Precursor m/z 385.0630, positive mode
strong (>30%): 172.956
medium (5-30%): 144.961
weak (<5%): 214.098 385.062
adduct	[M+H]+
neutral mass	384.0545
formula	C19H14Cl2N4O
groups	amide, nitrile, benzene ring, pyrazole, aryl chloride
smiles	Cc1nn(-c2ccc(C#N)cc2)c(NC(=O)c2cc(Cl)cc(Cl)c2)c1C
instrument	Bruker timsTOF Pro 2
collision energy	40 eV
ccs	198.7
